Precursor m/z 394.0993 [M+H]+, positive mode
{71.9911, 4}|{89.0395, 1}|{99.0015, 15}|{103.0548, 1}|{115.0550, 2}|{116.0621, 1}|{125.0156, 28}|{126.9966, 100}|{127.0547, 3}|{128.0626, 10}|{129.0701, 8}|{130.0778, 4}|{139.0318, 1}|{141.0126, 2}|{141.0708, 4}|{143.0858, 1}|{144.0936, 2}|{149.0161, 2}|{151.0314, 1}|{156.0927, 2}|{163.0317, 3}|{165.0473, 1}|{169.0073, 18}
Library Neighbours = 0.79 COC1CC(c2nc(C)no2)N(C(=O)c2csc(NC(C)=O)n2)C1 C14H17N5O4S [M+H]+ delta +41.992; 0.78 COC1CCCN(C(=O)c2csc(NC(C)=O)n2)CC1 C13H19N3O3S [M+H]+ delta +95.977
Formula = C18H20ClN3O3S
Smiles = CC(=O)Nc1nc(C(=O)NCC2(c3cccc(Cl)c3)CCOCC2)cs1
Instrument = Bruker timsTOF Pro 2
Collision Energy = 60 eV
Ccs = 193.5
